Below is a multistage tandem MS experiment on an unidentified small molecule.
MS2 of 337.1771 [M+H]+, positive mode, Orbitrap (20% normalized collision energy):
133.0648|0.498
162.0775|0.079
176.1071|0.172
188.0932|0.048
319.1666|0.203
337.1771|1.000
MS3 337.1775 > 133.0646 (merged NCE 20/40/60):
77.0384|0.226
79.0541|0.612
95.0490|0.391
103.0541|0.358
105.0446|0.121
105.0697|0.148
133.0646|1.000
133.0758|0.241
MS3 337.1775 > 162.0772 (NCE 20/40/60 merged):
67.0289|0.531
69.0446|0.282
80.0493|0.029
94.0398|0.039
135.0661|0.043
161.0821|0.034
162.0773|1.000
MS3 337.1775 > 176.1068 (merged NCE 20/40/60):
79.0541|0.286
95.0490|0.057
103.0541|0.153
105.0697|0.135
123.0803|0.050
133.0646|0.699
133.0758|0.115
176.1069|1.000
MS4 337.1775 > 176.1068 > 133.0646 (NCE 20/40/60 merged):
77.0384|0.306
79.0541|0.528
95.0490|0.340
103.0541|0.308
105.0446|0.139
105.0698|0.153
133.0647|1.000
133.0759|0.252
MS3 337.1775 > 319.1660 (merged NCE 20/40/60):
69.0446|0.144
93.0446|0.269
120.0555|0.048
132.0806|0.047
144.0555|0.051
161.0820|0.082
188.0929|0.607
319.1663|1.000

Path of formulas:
C18H21N6O+ -(C9H12N6)-> C9H9O+
C18H21N6O+ -(C11H13NO)-> C7H8N5+
C18H21N6O+ -(C7H7N5)-> C11H14NO+ -(C2H5N)-> C9H9O+
C18H21N6O+ -(H2O)-> C18H19N6+
Determine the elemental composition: C18H20N6O. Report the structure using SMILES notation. CCc1ccc(C(=O)NCCNc2cc(-n3cccn3)ncn2)cc1.
